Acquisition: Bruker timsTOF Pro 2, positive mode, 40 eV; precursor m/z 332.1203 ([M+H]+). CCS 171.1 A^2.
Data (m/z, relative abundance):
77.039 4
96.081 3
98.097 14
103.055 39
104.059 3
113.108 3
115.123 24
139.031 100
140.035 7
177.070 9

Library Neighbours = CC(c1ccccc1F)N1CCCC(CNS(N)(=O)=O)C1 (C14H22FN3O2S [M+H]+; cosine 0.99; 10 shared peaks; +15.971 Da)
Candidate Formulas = C14H22ClN3O2S (+2.7 ppm), C12H15F6N3O (+3.3 ppm), C17H18FN3OS (-7.4 ppm), C11H17F4N3O4 (-7.5 ppm); 60 CHNOPSFCl formulas within 10 ppm
Formula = C14H22ClN3O2S
Fragments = 139.031 C8H8Cl+; 115.123 C6H15N2+; 103.055 C8H7+
Smiles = CC(c1ccccc1Cl)N1CCCC(CNS(N)(=O)=O)C1
